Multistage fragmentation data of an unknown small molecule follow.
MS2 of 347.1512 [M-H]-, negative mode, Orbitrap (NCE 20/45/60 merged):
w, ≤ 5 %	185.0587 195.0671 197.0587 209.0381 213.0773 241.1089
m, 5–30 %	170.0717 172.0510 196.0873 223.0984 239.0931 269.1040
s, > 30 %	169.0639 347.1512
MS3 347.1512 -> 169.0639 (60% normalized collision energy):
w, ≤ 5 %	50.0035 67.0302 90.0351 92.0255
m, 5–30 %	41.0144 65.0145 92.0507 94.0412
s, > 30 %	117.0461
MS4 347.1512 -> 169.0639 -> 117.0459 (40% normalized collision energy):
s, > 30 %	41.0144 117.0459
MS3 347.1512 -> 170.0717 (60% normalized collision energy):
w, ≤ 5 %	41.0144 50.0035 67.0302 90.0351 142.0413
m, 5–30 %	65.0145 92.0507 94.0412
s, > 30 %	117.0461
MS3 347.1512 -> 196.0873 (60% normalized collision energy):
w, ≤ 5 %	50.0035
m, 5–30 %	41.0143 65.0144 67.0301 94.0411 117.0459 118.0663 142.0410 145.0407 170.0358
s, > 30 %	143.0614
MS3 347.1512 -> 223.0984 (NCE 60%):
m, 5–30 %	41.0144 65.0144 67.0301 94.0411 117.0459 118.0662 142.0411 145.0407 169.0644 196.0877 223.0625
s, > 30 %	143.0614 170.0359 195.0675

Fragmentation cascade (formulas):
C20H19N4O2- -(C10H12NO2)-> C10H7N3- -(C3H2N)-> C7H5N2-
C20H19N4O2- -(C10H11NO2)-> C10H8N3-
C20H19N4O2- -(C7H8O2)-> C13H11N4-
formula: C20H20N4O2
smiles: CC(NC(=O)c1ccc(Nc2ncccn2)cc1)C(O)c1ccccc1
